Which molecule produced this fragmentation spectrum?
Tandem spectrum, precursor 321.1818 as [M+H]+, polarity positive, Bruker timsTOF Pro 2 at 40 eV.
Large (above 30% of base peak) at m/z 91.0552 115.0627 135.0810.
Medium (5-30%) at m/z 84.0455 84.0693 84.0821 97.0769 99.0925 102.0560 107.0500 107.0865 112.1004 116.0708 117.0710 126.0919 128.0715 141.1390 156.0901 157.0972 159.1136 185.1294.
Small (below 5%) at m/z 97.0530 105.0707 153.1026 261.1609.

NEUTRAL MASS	320.1736
FRAGMENTS	159.1136 C7H15N2O2+; 135.0810 C9H11O+; 115.0627 C5H9NO2+; 107.0865 C8H11+; 102.0560 C4H8NO2+; 99.0925 C5H11N2+; 91.0552 C7H7+; 84.0455 C4H6NO+
FORMULA	C17H24N2O4
SMILES	Cc1ccccc1OC(C)C(=O)N1CCN(CCC(=O)O)CC1
